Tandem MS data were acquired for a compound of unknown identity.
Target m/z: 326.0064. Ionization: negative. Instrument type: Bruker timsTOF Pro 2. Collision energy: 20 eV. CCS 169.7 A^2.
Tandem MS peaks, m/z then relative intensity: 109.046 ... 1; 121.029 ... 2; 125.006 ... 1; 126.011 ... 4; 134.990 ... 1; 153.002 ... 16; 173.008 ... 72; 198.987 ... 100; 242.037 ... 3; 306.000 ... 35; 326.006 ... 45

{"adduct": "[M-H]-", "neutral_losses": "FH (hydrogen fluoride) to 306.000", "formula": "C14H11ClFNO3S", "smiles": "c1(F)ccccc1S(=O)(=O)CC(=O)Nc1cccc(Cl)c1"}
